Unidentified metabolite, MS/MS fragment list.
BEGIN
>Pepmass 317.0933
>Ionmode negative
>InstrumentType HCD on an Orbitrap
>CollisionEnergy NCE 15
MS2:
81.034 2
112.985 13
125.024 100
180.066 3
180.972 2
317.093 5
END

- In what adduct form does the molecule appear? [M-H]-
- Formula: C16H15FN2O4
- What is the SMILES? Cc1cc(OC2CN(C(=O)Nc3ccccc3F)C2)cc(=O)o1
